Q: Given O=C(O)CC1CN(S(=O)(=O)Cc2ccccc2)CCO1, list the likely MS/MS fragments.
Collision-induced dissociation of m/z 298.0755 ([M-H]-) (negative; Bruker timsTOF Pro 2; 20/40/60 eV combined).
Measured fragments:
30-100%: 214.054 [C9H12NO3S-], 144.066 [C6H10NO3-], 298.076 [C13H16NO5S-] | 5-30%: 155.017 [C7H7O2S-], 63.964 [O2S-] | 0-5%: 122.999 [C2H5NO3S-], 79.958 [O3S-]
CCS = 164.7
